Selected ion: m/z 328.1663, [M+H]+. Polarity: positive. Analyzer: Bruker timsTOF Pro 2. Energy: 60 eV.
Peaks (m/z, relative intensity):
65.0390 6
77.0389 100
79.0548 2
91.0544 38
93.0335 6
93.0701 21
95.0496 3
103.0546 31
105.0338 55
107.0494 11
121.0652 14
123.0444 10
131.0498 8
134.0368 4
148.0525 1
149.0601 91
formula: C18H21N3O3
name: 6-[(2,3-dihydro-1,4-benzodioxin-5-yl)methyl]-4-ethoxy-5H,6H,7H,8H-pyrido[4,3-d]pyrimidine
smiles: O1CCOc2c(CN3CCc4ncnc(OCC)c4C3)cccc21
